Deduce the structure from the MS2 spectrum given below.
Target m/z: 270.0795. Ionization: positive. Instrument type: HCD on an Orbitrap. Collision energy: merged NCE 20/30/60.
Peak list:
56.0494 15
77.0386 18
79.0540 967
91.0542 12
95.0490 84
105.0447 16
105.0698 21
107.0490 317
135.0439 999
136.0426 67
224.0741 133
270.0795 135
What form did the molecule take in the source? [M+H]+. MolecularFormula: C12H15NO4S. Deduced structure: N1(C(C(=O)O)c2ccccc2)CCS(=O)(=O)CC1.
